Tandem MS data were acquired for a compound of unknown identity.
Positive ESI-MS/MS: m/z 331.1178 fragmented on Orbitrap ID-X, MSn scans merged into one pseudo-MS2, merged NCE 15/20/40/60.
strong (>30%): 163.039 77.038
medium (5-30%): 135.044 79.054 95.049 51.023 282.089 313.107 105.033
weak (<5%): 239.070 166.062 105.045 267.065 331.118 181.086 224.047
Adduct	[M+H-H2O]+
Diagnostic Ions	135.044 = methylenedioxybenzyl or methoxybenzoyl, 77.038 = phenyl
Formula	C18H20O7
Rdbe	9
Smiles	COc1cc(C(O)c2cc3c(cc2CO)OCO3)cc(OC)c1OC
Name	[6-(hydroxymethyl)-1,3-benzodioxol-5-yl](3,4,5-trimethoxyphenyl)methanol
